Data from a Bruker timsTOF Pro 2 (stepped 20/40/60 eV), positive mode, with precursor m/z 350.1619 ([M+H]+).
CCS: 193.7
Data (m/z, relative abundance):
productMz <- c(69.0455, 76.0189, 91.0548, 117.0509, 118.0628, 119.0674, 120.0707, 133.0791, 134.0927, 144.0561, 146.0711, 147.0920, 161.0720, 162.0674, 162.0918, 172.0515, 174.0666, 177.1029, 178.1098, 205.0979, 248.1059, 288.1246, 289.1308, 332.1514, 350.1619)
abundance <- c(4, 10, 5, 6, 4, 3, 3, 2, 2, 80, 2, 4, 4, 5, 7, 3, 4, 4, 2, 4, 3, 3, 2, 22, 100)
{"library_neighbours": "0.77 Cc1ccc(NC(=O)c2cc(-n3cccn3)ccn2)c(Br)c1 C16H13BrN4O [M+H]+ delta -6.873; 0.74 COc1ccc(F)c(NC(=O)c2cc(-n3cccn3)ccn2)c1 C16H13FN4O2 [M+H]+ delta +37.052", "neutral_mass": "349.1539", "formula": "C19H19N5O2", "smiles": "O=C(Nc1cccc(N2CCOCC2)c1)c1cc(-n2cccn2)ccn1", "name": "N-[3-(morpholin-4-yl)phenyl]-4-(1H-pyrazol-1-yl)pyridine-2-carboxamide"}
